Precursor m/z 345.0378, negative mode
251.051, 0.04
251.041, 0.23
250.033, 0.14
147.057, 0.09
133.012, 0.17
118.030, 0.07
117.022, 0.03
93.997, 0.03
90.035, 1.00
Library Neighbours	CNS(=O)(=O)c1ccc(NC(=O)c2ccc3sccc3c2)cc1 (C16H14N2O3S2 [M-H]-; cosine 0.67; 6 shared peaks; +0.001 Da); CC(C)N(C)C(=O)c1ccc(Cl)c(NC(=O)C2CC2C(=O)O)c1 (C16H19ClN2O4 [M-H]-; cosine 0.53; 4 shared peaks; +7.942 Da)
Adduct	[M-H]-
Neutral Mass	346.0446
Formula	C16H14N2O3S2
Smiles	CNS(=O)(=O)c1cccc(NC(=O)c2ccc3sccc3c2)c1
Instrument	Bruker timsTOF Pro 2
Collision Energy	60 eV
Ccs	183.1
